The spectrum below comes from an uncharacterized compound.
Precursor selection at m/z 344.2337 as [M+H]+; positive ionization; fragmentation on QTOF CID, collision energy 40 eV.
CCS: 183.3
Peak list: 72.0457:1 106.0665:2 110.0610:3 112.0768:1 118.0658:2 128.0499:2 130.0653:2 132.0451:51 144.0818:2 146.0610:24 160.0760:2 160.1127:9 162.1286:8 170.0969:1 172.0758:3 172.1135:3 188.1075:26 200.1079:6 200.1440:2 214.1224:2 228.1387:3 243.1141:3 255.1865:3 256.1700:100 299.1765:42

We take [M+H]+, so the intact neutral weighs 344.2337 - 1.0073 = 343.2264 Da.
Filtering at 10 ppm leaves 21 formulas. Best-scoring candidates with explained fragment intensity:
C20H29N3O2 +1.3 ppm, 100%
C10H27F2N9O2 +2.5 ppm, 70%
C13H26FN9O +5.8 ppm, 61%
C16H25N9 +9.1 ppm, 71%
Peak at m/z 132.0451: consistent with C8H6NO+ from C20H29N3O2, impossible for C16H25N9.
Given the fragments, C20H29N3O2 is the most plausible formula (+1.3 ppm; RDBE 8).
Identify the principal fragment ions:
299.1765 C18H23N2O2+, loss of dimethylamine or ethylamine (C2H7N)
256.1700 C17H22NO+, loss of C3H8N2O
188.1075 C12H14NO+, loss of C8H16N2O
162.1286 C11H16N+, loss of C9H14N2O2
160.1127 C11H14N+, loss of C9H16N2O2
146.0610 C9H8NO+, loss of C11H22N2O
132.0451 C8H6NO+, loss of C12H24N2O
Substructures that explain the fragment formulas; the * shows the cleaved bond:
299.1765 *C(=O)N1CCC(C(=O)N2CCCCCc3ccccc32)CC1
256.1700 *CCC(CC*)C(=O)N1CCCCCc2ccccc21
188.1075 *C(=O)N1CCCCCc2ccccc21
162.1286 *N1CCCCCc2ccccc21
Output: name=4-(1,2,3,4,5,6-hexahydro-1-benzazocine-1-carbonyl)-N,N-dimethylpiperidine-1-carboxamide; formula=C20H29N3O2; smiles=c12ccccc1N(C(=O)C1CCN(C(=O)N(C)C)CC1)CCCCC2
